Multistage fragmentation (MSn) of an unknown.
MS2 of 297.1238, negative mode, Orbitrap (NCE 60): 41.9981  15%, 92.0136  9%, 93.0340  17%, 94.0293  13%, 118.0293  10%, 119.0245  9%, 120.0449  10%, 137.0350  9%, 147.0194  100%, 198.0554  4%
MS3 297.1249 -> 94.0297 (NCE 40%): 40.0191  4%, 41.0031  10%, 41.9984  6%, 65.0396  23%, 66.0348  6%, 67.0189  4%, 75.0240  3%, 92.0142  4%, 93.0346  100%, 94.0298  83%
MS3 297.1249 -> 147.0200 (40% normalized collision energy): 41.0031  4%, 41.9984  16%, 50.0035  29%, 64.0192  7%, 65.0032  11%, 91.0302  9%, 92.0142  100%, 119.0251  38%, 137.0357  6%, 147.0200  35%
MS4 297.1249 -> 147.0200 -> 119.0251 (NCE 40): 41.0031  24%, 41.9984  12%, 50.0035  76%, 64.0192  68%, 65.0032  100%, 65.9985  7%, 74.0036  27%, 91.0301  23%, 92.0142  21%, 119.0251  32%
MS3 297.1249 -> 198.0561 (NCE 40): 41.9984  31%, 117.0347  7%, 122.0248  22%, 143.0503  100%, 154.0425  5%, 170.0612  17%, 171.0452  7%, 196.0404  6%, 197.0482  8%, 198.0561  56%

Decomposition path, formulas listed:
C17H17N2O3- -(C12H13NO2)-> C5H4NO-
C17H17N2O3- -(C10H14O)-> C7H3N2O2- -(CO)-> C6H3N2O-
1. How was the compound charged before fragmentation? [M-H]-
2. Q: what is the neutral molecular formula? C17H18N2O3
3. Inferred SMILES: CC1(C)CC(NC(=O)c2cc[nH]c(=O)c2)c2ccccc2O1
